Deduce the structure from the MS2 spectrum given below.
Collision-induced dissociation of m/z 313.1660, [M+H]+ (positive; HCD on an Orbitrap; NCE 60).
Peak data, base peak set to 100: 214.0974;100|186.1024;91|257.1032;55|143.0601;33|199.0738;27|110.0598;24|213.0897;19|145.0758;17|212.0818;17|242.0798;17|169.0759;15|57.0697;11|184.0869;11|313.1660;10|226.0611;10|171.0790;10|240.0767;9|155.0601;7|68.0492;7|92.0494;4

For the [M+H]+ case the neutral comes to 313.1660 - 1.0073 = 312.1587 Da.
Of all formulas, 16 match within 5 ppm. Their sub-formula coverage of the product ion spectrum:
C8H22FN8O2P 0.0 ppm, 83%
C17H20N4O2 +0.3 ppm, 100%
C9H22ClFN8O -0.6 ppm, 43%
Preferred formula C17H20N4O2 -- +0.3 ppm, RDBE 10, strongest fragment support.
Sub-formulas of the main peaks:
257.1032 C13H13N4O2+, loss of C4H8
214.0974 C12H12N3O+, loss of C5H9NO
213.0897 C12H11N3O+, loss of C5H10NO
199.0738 C11H9N3O+, loss of C6H12NO
186.1024 C11H12N3+, loss of C6H9NO2
Final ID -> CCC(C)NC(=O)c1cc2c(=O)n3cccc(C)c3nc2n1C | C17H20N4O2
